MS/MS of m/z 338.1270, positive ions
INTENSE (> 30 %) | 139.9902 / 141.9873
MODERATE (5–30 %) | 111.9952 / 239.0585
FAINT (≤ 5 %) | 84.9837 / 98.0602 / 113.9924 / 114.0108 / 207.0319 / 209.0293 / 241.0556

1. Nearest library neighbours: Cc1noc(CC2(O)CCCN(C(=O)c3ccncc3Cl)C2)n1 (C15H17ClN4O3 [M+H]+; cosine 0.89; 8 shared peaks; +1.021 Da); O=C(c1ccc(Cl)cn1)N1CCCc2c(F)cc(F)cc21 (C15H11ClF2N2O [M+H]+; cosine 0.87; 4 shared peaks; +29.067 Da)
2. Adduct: [M+H]+
3. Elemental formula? C16H20ClN3O3
4. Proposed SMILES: COC1CC(C(=O)N2CCCC2)N(C(=O)c2ccncc2Cl)C1
5. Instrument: Bruker timsTOF Pro 2
6. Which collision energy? 40 eV
7. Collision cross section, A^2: 173.5
